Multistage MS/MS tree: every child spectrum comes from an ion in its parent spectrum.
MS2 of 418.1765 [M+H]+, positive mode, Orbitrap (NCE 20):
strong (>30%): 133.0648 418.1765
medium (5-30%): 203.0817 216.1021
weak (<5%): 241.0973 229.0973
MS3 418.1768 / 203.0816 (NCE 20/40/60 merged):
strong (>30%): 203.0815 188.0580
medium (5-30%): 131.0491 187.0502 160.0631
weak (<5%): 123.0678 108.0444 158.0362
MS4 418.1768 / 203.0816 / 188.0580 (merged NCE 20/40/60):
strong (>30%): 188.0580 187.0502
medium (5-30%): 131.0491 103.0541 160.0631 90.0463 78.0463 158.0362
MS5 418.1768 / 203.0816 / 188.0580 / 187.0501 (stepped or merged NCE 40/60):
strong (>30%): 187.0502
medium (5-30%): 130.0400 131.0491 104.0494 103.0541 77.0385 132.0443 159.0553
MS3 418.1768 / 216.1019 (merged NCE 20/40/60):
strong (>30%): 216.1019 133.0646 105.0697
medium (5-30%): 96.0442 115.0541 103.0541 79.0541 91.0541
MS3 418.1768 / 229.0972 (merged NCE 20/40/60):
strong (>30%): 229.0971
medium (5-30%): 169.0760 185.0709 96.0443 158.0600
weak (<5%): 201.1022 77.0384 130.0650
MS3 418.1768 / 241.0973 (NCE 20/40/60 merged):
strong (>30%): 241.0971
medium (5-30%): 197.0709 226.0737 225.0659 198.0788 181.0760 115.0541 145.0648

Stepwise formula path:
C24H24N3O4+, minus C13H13NO2 gives C11H11N2O2+, minus CH3 gives C10H8N2O2+, minus H gives C10H7N2O2+
C24H24N3O4+, minus C11H10N2O2 gives C13H14NO2+
C24H24N3O4+, minus C11H11NO2 gives C13H13N2O2+
C24H24N3O4+, minus C10H11NO2 gives C14H13N2O2+
Q: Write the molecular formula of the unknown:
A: C24H23N3O4
Q: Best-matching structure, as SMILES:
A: COc1ccccc1-c1ccc(=O)n(C2CN(C(=O)C3OCCc4ccccc43)C2)n1
